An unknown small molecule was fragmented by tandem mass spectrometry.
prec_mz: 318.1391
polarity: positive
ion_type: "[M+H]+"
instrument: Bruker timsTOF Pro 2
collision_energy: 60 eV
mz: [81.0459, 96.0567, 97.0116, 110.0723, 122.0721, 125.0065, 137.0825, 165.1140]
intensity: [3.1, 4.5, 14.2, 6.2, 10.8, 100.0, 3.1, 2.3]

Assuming [M+H]+, what neutral mass results? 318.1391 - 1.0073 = 317.1318 Da.
Accurate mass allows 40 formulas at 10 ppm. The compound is C15H19N5OS (+2.5 ppm, 9 rings plus double bonds).
Annotated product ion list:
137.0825 C6H9N4+, loss of C9H11NOS
125.0065 C6H5OS+, loss of C9H15N5
122.0721 C6H8N3+, loss of C9H12N2OS
110.0723 C5H8N3+, loss of C10H12N2OS
97.0116 C5H5S+, loss of C10H15N5O
96.0567 C4H6N3+, loss of C11H14N2OS
81.0459 C4H5N2+, loss of C11H15N3OS
Fragments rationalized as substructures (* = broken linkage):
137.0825 *N1CCn2c(C)nnc2C1
125.0065 *C(=O)c1ccc(C)s1
122.0721 *CCn1c(C)nnc1C*
97.0116 *c1ccc(C)s1
What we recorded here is 3-{3-methyl-5H,6H,7H,8H-[1,2,4]triazolo[4,3-a]pyrazin-7-yl}-1-(5-methylthiophene-2-carbonyl)azetidine, with formula C15H19N5OS and SMILES C1C(N2CCn3c(C)nnc3C2)CN1C(=O)c1ccc(C)s1.
